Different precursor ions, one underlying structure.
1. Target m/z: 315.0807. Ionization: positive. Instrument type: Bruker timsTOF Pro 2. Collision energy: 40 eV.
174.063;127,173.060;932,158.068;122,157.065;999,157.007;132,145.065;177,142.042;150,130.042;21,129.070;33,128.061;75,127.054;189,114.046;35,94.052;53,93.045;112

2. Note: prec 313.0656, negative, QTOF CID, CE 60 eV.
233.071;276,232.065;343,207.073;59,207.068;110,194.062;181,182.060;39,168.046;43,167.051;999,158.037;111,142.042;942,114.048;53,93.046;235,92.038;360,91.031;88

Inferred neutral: 314.0734 from 315.0807 as [M+H]+, 314.0729 from 313.0656 as [M-H]-
1. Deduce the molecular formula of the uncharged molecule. C16H14N2O3S
2. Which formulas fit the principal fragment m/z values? from the [M+H]+ precursor, 157.065 C11H9O+; 157.007 C5H5N2O2S+; 145.065 C10H9O+; 142.042 C10H6O+; 127.054 C10H7+
3. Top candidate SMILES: COc1ccc(S(=O)(=O)Nc2ccncc2)c2ccccc12
